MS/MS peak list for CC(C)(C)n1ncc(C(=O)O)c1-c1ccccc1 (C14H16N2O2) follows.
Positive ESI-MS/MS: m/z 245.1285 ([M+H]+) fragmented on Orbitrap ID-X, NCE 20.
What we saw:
intense [over 30%]: m/z 189.0659 [C10H9N2O2+], 171.0554 [C10H7N2O+]
moderate [5 to 30%]: m/z 57.0699 [C4H9+]
